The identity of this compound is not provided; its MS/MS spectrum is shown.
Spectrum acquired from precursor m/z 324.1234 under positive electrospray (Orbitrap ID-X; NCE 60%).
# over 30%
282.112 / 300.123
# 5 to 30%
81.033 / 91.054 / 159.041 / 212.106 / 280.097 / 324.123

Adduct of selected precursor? [M+H]+. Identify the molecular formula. C19H17NO4. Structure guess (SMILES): O=c1cc(O)c2c(=O)n(-c3ccccc3)c3c(c2o1)CCCCC3.
